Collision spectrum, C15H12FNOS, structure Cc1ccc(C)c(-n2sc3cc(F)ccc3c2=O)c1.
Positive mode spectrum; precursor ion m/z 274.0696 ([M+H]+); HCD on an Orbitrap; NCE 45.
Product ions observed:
+++ [>30%]: 105.0697 [C8H9+]; 120.0806; 121.0647; 274.0706 [C15H13FNOS+]
++ [5-30%]: 91.0540 [C7H7+]; 93.0697 [C7H9+]; 106.0775 [C8H10+]; 167.9916 [C7H3FNOS+]
